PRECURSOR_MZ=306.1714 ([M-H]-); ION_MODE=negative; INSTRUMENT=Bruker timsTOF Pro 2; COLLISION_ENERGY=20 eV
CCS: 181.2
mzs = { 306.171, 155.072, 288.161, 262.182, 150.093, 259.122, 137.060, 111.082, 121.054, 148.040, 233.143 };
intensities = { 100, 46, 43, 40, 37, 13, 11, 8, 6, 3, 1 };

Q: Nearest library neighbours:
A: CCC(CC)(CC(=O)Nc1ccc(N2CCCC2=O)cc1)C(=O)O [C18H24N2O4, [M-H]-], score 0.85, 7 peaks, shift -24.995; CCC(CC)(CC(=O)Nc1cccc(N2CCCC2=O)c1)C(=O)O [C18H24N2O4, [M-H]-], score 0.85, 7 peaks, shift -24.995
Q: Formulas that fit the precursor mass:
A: C17H25NO4 (+1.0 ppm), C15H30FNS2 (-5.5 ppm), C15H22FN5O (-7.0 ppm), C17H26ClN3 (-9.3 ppm); 16 CHNOPSFCl formulas within 10 ppm
Q: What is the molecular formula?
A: C17H25NO4
Q: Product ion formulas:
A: 288.161 C17H22NO3-; 262.182 C16H24NO2-; 259.122 C15H17NO3-; 155.072 C8H11O3-; 150.093 C9H12NO-; 137.060 C8H9O2-; 121.054 C7H7NO-; 111.082 C7H11O-
Q: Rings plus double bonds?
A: 6
Q: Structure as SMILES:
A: CCOc1cc(NC(=O)CC(CC)(CC)C(=O)O)ccc1C
